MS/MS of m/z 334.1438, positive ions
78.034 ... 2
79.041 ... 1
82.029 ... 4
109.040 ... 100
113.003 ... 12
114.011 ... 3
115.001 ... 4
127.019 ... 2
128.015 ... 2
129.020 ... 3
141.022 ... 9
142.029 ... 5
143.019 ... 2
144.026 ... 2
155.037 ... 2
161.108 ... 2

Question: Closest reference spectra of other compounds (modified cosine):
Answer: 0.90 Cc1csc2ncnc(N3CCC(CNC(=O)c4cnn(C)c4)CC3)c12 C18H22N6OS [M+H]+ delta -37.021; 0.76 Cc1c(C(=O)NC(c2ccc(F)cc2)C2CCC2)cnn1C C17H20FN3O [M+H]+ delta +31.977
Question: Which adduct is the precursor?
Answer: [M+H]+
Question: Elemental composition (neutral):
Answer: C16H20ClN5O
Question: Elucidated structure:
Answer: Cn1cc(C(=O)NCC2CCN(c3ccncc3Cl)CC2)cn1
Question: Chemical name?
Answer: N-{[1-(3-chloropyridin-4-yl)piperidin-4-yl]methyl}-1-methyl-1H-pyrazole-4-carboxamide
Question: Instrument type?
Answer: Bruker timsTOF Pro 2
Question: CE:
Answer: 60 eV
Question: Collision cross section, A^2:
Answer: 183.2
